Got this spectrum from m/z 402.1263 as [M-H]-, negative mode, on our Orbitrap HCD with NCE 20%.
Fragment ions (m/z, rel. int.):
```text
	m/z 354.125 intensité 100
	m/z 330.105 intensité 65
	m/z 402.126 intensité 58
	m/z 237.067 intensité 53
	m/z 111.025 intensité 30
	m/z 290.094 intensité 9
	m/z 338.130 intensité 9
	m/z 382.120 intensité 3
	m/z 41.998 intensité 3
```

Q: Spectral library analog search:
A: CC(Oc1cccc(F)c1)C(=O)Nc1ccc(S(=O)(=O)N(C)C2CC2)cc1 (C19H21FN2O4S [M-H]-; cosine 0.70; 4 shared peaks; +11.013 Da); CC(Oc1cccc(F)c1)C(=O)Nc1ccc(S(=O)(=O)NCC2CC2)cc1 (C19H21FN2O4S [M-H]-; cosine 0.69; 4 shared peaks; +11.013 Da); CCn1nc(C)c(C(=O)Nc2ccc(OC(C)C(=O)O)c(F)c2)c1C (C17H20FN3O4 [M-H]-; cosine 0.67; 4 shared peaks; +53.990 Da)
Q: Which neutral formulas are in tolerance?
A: C12H23F2N5O6S (-0.3 ppm), C23H18FN3O3 (+0.9 ppm), C16H28Cl2FNO5 (+1.8 ppm), C14H24ClF6NO3 (-3.3 ppm); 74 CHNOPSFCl formulas within 5 ppm
Q: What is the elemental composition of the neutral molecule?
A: C23H18FN3O3
Q: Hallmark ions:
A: 41.998 = cyanate
Q: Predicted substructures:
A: amide, benzene ring, aryl fluoride
Q: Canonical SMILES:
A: CC(Oc1ccccc1F)C(=O)Nc1ccc(-c2nc(-c3ccccc3)no2)cc1
